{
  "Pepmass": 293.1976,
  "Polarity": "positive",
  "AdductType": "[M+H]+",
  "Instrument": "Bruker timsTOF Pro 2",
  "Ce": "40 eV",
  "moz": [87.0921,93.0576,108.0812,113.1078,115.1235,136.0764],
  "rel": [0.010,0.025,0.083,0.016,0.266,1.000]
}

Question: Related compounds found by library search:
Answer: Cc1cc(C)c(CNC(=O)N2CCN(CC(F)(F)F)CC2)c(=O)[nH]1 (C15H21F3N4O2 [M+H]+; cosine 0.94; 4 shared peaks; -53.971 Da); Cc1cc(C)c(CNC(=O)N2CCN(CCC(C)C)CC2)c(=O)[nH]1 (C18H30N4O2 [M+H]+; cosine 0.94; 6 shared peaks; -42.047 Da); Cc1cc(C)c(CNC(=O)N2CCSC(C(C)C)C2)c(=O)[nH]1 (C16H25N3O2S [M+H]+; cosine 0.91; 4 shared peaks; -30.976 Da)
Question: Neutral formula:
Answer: C15H24N4O2
Question: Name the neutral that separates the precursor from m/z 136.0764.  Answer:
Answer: C7H15N3O
Question: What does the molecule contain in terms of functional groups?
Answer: tertiary amine; urea; pyridine; piperazine
Question: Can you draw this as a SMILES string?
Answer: CCN1CCN(C(=O)NCc2c(C)cc(C)[nH]c2=O)CC1
Question: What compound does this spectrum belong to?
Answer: N-[(4,6-dimethyl-2-oxo-1,2-dihydropyridin-3-yl)methyl]-4-ethylpiperazine-1-carboxamide
